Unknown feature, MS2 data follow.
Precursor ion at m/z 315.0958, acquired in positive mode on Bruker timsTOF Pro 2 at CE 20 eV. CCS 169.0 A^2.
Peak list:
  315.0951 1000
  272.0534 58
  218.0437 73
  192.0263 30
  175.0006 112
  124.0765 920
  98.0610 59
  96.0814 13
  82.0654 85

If [M+H]+ is correct, the neutral compound is 315.0958 - 1.0073 = 314.0885 Da.
Mass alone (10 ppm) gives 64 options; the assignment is C14H13F3N2O3, error +2.2 ppm, RDBE 8.
Interpreting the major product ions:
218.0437 C9H7F3NO2+, loss of C5H7NO
192.0263 C7H5F3NO2+, loss of C7H9NO
175.0006 C7H2F3O2+, loss of C7H12N2O
98.0610 C5H8NO+, loss of C9H6F3NO2
82.0654 C5H8N+, loss of C9H6F3NO3
Fragmentation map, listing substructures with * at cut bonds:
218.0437 *C(C)NC(=O)c1cc(F)c(F)c(O)c1F
192.0263 *NC(=O)c1cc(F)c(F)c(O)c1F
175.0006 *C(=O)c1cc(F)c(F)c(O)c1F
98.0610 *c1c(C)noc1C
Best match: C(C)(NC(=O)c1cc(F)c(F)c(O)c1F)c1c(C)noc1C [C14H13F3N2O3]
